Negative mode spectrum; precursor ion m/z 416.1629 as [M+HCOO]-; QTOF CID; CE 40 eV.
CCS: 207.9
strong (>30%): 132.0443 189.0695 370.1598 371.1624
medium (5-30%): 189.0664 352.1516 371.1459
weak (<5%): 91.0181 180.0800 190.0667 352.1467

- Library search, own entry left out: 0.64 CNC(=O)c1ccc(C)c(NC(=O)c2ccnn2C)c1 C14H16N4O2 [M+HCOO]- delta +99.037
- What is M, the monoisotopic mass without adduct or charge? 371.1645
- State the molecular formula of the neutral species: C20H22FN3O3
- Peak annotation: 370.1598 C20H21FN3O3-; 352.1467 C20H19FN3O2-; 189.0664 C10H9N2O2-; 132.0443 C8H6NO-
- Structure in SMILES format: CNC(=O)c1ccc(C)c(NC(=O)c2ccc(N3CCOCC3)c(F)c2)c1
